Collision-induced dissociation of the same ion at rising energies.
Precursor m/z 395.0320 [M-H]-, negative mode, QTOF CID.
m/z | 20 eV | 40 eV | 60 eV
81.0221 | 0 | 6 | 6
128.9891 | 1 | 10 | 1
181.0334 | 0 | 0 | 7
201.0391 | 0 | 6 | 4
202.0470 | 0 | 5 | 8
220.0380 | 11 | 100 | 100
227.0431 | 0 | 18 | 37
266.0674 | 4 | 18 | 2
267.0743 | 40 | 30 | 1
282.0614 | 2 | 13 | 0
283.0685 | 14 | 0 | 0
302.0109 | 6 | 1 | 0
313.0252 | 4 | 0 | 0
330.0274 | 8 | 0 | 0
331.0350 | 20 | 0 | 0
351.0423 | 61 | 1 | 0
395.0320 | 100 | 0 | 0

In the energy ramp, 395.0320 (C17H10F3N2O4S-) starts as the base peak and 220.0380 (C12H5F3N-) ends as it.
Which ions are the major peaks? 351.0423 C16H10F3N2O2S-, 331.0350 C16H9F2N2O2S-, 220.0380 C12H5F3N-. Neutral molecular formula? C17H11F3N2O4S. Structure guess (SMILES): O=C(O)c1cc(S(=O)(=O)Nc2ccccc2-c2cc(F)c(F)c(F)c2)c[nH]1.
